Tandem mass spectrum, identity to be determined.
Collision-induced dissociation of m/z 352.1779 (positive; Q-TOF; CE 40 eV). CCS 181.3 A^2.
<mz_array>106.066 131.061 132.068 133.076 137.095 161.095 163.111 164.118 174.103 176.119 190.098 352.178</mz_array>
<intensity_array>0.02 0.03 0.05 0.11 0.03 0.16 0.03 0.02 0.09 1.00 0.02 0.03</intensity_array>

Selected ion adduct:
[M+H]+
Composition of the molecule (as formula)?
C19H21N5O2
Functional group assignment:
amide, aniline nitrogen, nitrile, benzene ring, pyrrolidine
Elucidated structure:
CN(C)c1ccc(C2CCCN2C(=O)COc2ccccc2C#N)nn1
